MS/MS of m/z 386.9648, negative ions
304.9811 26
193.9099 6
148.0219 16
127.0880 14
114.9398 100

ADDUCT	[M+HCOO]-
CANDIDATE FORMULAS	C10H12Cl2N2O3S2 (-0.1 ppm), C14H6ClF2O4P (+1.7 ppm), C7H9F3O8S2 (-7.3 ppm); 111 CHNOPSFCl formulas within 10 ppm
FORMULA	C10H12Cl2N2O3S2
SMILES	Clc1cc(S(=O)(=O)N2CCC(C(=O)NC)C2)c(Cl)s1
INSTRUMENT	Bruker timsTOF Pro 2
COLLISION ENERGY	40 eV
CCS	186.4
